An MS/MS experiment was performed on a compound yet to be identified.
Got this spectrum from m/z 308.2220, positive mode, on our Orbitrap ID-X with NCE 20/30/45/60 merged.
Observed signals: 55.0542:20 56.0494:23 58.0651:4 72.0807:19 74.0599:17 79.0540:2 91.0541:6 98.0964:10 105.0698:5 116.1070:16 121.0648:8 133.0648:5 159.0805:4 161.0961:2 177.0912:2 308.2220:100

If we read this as [M+H]+, the neutral should be 308.2220 - 1.0073 = 307.2147 Da.
7 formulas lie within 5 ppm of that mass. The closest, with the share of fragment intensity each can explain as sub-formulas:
C18H29NO3 -0.1 ppm, 98%
C11H29N7OS -2.3 ppm, 75%
C13H30ClN5O +2.7 ppm, 77%
Highest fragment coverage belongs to C18H29NO3, which deviates by -0.1 ppm and has RDBE 5.
Peak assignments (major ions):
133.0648 C9H9O+, loss of C9H21NO2
121.0648 C8H9O+, loss of C10H21NO2
116.1070 C6H14NO+, loss of C12H16O2
98.0964 C6H12N+, loss of C12H18O3
91.0541 C7H7+, loss of C11H23NO3; benzyl/tropylium
74.0599 C3H8NO+, loss of C15H22O2
72.0807 C4H10N+, loss of C14H20O3
56.0494 C3H6N+, loss of C15H24O3
55.0542 C4H7+, loss of C14H23NO3
Give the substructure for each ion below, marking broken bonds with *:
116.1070 *CC(O)CNC(C)C
98.0964 *CC(*)CNC(C)C
91.0541 *Cc1ccc(*)cc1
74.0599 *CC(O)CN*
Identified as Levobetaxolol (C18H29NO3); SMILES: CC(C)NCC(O)COc1ccc(CCOCC2CC2)cc1
How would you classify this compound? Benzenoids > Phenols > Tyrosols and derivatives
